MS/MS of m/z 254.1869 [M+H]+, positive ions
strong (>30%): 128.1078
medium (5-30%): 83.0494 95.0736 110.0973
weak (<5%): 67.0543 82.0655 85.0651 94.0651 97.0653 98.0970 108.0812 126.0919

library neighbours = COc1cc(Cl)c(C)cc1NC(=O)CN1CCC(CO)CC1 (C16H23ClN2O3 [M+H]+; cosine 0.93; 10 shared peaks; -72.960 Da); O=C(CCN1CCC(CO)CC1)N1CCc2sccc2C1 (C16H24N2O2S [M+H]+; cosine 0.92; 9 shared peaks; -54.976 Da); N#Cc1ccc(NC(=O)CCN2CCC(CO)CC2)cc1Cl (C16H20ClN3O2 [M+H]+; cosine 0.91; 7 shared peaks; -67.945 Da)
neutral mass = 253.1790
formula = C13H23N3O2
fragments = 128.1078 C7H14NO+, 110.0973 C7H12N+, 108.0812 C7H10N+, 97.0653 C6H9O+, 95.0736 C6H9N+, 83.0494 C5H7O+, 82.0655 C5H8N+, 67.0543 C5H7+
groups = alcohol; tertiary amine; piperidine
smiles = c1(CN2CCC(CO)CC2)noc(C(C)(C)C)n1
name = {1-[(5-tert-butyl-1,2,4-oxadiazol-3-yl)methyl]piperidin-4-yl}methanol
instrument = Bruker timsTOF Pro 2
collision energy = 40 eV
ccs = 163.9
